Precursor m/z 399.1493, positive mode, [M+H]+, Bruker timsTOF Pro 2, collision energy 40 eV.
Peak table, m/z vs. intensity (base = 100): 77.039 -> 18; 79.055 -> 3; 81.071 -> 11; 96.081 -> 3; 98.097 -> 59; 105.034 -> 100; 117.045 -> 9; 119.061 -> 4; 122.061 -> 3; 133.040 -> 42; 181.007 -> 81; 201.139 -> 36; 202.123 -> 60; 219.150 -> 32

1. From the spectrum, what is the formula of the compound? C20H22N4O3S
2. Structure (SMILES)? O=C(NCC1CCCCN1S(=O)(=O)c1c[nH]c2ncccc12)c1ccccc1
